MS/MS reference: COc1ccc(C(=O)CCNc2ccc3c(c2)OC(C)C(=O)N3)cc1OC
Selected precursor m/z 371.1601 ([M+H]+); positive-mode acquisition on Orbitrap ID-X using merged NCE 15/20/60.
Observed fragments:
30-100% | 191.0812 [C10H11N2O2+]
5-30% | 137.0706 [C7H9N2O+] / 163.0863 [C9H11N2O+] / 181.0856 [C10H13O3+]
0-5% | 120.0441 [C7H6NO+] / 163.0625 [C9H9NO2+] / 173.0707 [C10H9N2O+] / 371.1566
